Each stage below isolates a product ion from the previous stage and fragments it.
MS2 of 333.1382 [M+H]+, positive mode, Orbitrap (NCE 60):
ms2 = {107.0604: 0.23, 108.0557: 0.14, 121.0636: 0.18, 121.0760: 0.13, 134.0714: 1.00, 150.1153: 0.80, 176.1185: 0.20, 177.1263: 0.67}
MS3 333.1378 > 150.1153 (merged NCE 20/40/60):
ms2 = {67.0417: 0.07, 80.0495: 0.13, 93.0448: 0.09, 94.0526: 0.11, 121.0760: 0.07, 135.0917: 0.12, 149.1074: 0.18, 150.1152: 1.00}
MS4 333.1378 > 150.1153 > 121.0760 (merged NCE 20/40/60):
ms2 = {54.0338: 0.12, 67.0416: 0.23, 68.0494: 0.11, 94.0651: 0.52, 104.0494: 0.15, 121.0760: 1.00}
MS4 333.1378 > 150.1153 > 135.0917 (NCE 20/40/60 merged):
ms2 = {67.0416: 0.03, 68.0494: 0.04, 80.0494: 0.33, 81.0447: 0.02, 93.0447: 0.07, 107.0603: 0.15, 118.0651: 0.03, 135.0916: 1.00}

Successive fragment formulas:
C16H21N4O2S+ -(C7H7N2O2S)-> C9H14N2+ -(C2H5)-> C7H9N2+
C16H21N4O2S+ -(C7H7N2O2S)-> C9H14N2+ -(CH3)-> C8H11N2+
FORMULA: C16H20N4O2S
SMILES: Cc1ccc(S(=O)(=O)Nc2ccc(N3CCCCC3)nc2)cn1
